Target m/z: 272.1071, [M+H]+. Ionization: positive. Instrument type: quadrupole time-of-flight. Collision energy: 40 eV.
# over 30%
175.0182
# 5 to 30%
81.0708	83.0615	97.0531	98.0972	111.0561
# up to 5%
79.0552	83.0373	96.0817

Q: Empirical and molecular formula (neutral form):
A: C11H17N3O3S
Q: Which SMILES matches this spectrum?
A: C1CC2CC1N(S(=O)(=O)NCc1ocnc1C)C2
